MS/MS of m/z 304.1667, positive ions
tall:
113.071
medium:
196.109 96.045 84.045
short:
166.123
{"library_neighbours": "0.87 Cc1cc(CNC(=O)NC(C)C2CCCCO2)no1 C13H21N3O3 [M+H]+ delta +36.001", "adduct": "[M+H]+", "neutral_mass": "303.1583", "formula": "C16H21N3O3", "fragments": "196.109 C9H14N3O2+; 113.071 C5H9N2O+; 96.045 C5H6NO+; 84.045 C4H6NO+", "smiles": "Cc1cc(CNC(=O)NCC(C)Oc2ccccc2C)no1", "instrument": "Bruker timsTOF Pro 2", "collision_energy": "20/40/60 eV combined"}
